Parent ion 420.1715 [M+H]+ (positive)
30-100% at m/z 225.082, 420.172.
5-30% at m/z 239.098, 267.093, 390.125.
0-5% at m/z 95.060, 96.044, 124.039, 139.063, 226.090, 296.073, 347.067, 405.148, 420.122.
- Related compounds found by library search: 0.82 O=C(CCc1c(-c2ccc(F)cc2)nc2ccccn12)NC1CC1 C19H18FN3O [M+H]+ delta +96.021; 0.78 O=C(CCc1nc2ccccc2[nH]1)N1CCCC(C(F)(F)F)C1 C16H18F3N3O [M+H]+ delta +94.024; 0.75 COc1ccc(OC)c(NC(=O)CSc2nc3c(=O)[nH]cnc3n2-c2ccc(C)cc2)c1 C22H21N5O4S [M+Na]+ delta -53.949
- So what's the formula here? C24H22FN3O3
- Main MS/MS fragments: 390.125 C22H17FN3O3+, 267.093 C16H12FN2O+, 225.082 C14H10FN2+
- Identity: N-(2,5-dimethoxyphenyl)-3-[2-(4-fluorophenyl)imidazo[1,2-a]pyridin-3-yl]propanamide
- Annotated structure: COc1ccc(OC)c(NC(=O)CCc2c(-c3ccc(F)cc3)nc3ccccn23)c1
- Instrument: Orbitrap ID-X
- Which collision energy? stepped or merged NCE 20/45/60
